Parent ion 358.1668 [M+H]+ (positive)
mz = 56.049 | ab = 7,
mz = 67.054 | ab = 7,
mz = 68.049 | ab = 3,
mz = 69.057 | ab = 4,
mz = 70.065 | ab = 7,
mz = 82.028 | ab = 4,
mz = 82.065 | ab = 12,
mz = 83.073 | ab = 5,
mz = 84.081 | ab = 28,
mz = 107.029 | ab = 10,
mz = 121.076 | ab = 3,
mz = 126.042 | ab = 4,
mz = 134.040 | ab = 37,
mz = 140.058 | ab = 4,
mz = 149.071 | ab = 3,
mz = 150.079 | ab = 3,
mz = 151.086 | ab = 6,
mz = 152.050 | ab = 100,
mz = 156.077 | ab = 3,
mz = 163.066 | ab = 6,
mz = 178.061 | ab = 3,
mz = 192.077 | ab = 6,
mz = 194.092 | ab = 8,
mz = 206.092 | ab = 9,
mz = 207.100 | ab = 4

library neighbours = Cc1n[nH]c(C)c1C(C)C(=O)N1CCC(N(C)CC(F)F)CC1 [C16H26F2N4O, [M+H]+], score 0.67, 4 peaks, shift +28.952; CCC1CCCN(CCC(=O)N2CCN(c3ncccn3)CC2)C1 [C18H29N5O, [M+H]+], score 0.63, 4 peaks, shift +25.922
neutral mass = 357.1601
formula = C18H20FN5O2
fragments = 206.092 C10H12N3O2+; 194.092 C9H12N3O2+; 134.040 C8H5FN+; 107.029 C7H4F+; 84.081 C5H10N+; 82.065 C5H8N+; 70.065 C4H8N+; 56.049 C3H6N+
smiles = Cn1c(=O)cc(N2CCCC(N)C2)n(Cc2cc(F)ccc2C#N)c1=O
name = Trelagliptin
instrument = Orbitrap ID-X
collision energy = 60% (normalized)
